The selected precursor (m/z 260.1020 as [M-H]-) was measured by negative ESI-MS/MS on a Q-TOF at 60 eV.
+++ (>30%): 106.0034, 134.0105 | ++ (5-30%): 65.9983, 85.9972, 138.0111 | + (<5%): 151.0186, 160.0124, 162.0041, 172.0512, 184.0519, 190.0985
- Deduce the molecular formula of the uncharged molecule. C11H14F3N3O
- Connectivity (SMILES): O=C(c1cn[nH]c1C(F)(F)F)N1CCCCCC1
